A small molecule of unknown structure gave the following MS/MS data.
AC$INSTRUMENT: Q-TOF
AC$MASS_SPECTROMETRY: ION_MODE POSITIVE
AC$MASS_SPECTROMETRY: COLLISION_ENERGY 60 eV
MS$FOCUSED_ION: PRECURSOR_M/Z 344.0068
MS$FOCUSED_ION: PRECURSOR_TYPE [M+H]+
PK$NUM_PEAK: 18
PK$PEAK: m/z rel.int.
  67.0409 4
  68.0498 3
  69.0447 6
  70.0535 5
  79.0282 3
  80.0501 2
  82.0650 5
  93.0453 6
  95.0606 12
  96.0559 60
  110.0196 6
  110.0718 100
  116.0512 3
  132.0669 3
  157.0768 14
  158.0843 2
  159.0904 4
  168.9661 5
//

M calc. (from [M+H]+): 344.0068 - 1.0073 = 342.9995 Da
Elemental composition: C12H14BrN3O2S, +1.5 ppm, RDBE 7.
The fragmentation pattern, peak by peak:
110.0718 C5H8N3+, loss of C7H7BrO2S
96.0559 C4H6N3+, loss of C8H9BrO2S
95.0606 C5H7N2+, loss of C7H8BrNO2S
93.0453 C5H5N2+, loss of C7H10BrNO2S
79.0282 C4H3N2+, loss of C8H12BrNO2S
Annotation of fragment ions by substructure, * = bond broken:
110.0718 *Nc1[nH]nc(C)c1C
95.0606 *c1[nH]nc(C)c1C
93.0453 *c1[nH]nc(C)c1C
Pretty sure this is n1[nH]c(NS(=O)(=O)c2cc(C)ccc2Br)c(C)c1C - formula checks out as C12H14BrN3O2S.
